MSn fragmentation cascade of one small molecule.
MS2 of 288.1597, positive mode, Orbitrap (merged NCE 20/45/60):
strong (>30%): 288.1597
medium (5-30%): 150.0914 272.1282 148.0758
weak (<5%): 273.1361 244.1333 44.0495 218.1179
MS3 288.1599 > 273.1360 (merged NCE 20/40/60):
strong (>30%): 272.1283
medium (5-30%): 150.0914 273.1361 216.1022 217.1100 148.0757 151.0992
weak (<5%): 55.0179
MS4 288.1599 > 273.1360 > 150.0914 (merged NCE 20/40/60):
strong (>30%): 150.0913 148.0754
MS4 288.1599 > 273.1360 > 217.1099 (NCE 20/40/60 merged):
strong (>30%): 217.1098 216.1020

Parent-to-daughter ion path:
C17H22NO3+ -(CH3)-> C16H19NO3+ -(C7H7O2)-> C9H12NO+
C17H22NO3+ -(CH3)-> C16H19NO3+ -(C3H4O)-> C13H15NO2+
Question: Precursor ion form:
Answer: [M+H]+
Question: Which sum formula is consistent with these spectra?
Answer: C17H21NO3
Question: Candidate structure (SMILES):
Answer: COc1ccc(C23CCC(=O)C=C2N(C)CC3)cc1OC
Question: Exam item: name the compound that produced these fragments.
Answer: D7-Mesembrenone
